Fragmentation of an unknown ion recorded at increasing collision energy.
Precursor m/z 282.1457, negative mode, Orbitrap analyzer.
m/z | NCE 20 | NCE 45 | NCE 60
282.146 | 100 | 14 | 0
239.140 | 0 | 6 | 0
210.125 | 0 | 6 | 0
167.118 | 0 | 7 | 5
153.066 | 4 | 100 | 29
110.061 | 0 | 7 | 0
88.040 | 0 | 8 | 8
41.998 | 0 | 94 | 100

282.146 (C13H20N3O4-) is most intense at low collision energy but is overtaken by 41.998 (CNO-) at high collision energy.
1. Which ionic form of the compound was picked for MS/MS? [M-H]-
2. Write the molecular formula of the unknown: C13H21N3O4
3. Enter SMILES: COCC(=O)NCCCN1C(=O)NC2(CCCC2)C1=O
